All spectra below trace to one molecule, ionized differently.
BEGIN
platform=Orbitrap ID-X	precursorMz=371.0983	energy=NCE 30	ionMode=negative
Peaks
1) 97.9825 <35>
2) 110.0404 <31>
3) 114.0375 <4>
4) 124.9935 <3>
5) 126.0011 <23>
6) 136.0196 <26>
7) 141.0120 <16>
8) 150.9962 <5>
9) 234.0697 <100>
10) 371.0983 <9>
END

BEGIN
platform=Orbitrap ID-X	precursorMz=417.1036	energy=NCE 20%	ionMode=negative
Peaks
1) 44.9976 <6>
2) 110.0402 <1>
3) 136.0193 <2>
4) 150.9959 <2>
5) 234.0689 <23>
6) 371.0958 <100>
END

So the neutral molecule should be 372.1056 from 371.0983 as [M-H]-; 372.1054 from 417.1036 as [M+HCOO]-.
1. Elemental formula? C18H17FN4O2S
2. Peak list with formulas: from the [M-H]- precursor, 234.0697 C11H12N3OS-
3. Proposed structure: O=C(Nc1ccc(F)cc1)N1CCC(c2nnc(-c3ccco3)s2)CC1
